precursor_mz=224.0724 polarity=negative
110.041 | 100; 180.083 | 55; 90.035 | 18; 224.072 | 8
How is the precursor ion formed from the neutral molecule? [M-H]-. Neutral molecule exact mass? 225.0801. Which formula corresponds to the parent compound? C11H12FNO3. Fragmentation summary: 180.083 C10H11FNO-; 110.041 C6H5FN-; 90.035 C6H4N-. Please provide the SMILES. CC(C)C(=O)Nc1cccc(F)c1C(=O)O. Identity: 2-fluoro-6-(2-methylpropanamido)benzoic acid. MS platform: Orbitrap ID-X. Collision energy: merged NCE 15/20/60.
